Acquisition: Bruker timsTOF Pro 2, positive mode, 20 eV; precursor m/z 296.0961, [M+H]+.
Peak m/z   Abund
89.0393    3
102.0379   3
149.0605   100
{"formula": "C14H17NO4S", "fragments": "149.0605 C9H9O2+; 102.0379 C4H8NS+", "smiles": "C1CSCC1(NC(=O)c1ccc(COC)cc1)C(=O)O", "name": "3-[4-(methoxymethyl)benzamido]thiolane-3-carboxylic acid"}
